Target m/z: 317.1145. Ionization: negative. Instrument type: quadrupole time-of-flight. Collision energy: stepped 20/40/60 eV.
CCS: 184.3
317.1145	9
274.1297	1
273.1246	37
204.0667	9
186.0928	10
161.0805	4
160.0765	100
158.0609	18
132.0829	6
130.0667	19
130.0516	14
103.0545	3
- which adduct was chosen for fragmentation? [M-H]-
- From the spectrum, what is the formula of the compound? C16H18N2O5
- Annotate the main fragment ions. 273.1246 C15H17N2O3-, 160.0765 C10H10NO-, 158.0609 C10H8NO-, 130.0667 C9H8N-, 130.0516 C5H8NO3-
- 2D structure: CN1C(=O)CC(C(=O)N2CCOCC2C(=O)O)c2ccccc21
